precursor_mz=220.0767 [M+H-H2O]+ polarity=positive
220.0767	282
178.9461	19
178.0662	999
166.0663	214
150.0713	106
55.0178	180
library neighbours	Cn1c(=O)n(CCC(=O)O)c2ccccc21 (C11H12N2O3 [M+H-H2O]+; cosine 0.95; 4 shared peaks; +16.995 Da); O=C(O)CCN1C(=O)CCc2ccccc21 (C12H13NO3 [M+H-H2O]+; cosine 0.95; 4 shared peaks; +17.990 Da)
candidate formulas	C9H17Cl2N3 (+0.1 ppm), C12H12FNO3 (-0.6 ppm), C7H13ClFN5O (+3.0 ppm), C6H13FN5O2P (+3.8 ppm), C7H12F5NO2 (+4.9 ppm); 8 CHNOPSFCl formulas within 5 ppm
formula	C12H12FNO3
smiles	O=C(O)CCN1C(=O)CCc2cc(F)ccc21
instrument	Orbitrap ID-X
collision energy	NCE 15
